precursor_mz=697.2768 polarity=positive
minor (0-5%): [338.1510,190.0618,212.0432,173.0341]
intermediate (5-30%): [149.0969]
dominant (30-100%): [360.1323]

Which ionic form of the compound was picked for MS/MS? [2M+Na]+. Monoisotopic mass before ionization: 337.1426. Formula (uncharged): C19H19N3O3. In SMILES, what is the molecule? CCC(NC(=O)c1cnc2ccccn2c1=O)c1ccc(OC)cc1. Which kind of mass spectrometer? Bruker timsTOF Pro 2. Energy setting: 40 eV. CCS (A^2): 264.4.
